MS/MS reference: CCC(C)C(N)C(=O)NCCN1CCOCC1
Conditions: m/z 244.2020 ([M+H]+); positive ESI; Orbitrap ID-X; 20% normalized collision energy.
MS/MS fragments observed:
major: 86.0964 [C5H12N+] 157.1337 [C8H17N2O+] 244.2024 [C12H26N3O2+]
moderate: 72.0444 [C3H6NO+]
minor: 131.1180 [C6H15N2O+]
